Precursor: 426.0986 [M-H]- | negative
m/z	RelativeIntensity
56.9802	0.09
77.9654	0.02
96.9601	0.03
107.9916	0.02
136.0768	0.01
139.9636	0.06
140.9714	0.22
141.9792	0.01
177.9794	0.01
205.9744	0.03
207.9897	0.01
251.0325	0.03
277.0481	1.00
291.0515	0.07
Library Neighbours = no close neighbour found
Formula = C18H25N3O3S3
Groups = amide; sulfonamide; pyrrolidine; thiophene; thiazole
Smiles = CCC(C)(C)NS(=O)(=O)c1cc(-c2nc(C)c(C(=O)N3CCCC3)s2)cs1
Name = 4-[4-METHYL-5-(PYRROLIDINE-1-CARBONYL)-1,3-THIAZOL-2-YL]-N-(2-METHYLBUTAN-2-YL)THIOPHENE-2-SULFONAMIDE
Instrument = Orbitrap ID-X
Collision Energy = 60% (normalized)
